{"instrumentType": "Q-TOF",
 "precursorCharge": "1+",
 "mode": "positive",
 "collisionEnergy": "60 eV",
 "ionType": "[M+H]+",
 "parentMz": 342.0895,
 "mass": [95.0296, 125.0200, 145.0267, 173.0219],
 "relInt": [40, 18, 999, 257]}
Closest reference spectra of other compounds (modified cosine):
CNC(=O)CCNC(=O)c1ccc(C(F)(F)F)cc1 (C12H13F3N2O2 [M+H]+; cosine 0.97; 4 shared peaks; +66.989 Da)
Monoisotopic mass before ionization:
341.0810
Molecular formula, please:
C15H14F3N3OS
The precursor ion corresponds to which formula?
C15H15F3N3OS+
Propose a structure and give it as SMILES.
O=C(c1ccccc1C(F)(F)F)N1CCN(c2nccs2)CC1
